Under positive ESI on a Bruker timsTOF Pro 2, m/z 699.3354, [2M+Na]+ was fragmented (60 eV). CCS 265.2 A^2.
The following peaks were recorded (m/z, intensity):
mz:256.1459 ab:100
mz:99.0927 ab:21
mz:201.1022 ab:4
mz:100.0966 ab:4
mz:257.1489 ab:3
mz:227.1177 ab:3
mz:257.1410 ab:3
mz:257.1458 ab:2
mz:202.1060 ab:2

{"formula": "C19H22N4O2", "fragments": "256.1459 C15H18N3O+, 201.1022 C12H13N2O+, 99.0927 C5H11N2+", "smiles": "Cc1cc(CN2CCN(C(=O)CCc3ccc(C#N)cc3)CC2)no1", "name": "4-(3-{4-[(5-methyl-1,2-oxazol-3-yl)methyl]piperazin-1-yl}-3-oxopropyl)benzonitrile"}
